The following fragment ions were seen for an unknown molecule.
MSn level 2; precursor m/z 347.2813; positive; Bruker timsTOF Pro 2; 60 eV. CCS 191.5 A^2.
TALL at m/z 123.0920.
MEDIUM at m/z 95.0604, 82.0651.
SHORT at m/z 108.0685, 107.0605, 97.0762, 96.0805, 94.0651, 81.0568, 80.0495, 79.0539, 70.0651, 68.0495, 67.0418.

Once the [M+H]+ adduct is accounted for, M = 347.2813 - 1.0073 = 346.2740 Da.
9 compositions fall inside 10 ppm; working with C20H34N4O (+2.2 ppm; RDBE 6).
Major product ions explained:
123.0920 C7H11N2+, loss of C13H24N2O
95.0604 C5H7N2+, loss of C15H28N2O
82.0651 C5H8N+, loss of C15H27N3O
80.0495 C5H6N+, loss of C15H29N3O
67.0418 C4H5N+, loss of C16H30N3O
Structure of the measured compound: 2-cyclohexyl-N-{1-[(3-ethyl-1-methyl-1H-pyrazol-4-yl)methyl]piperidin-4-yl}acetamide, C20H34N4O, CCc1nn(C)cc1CN1CCC(NC(=O)CC2CCCCC2)CC1.
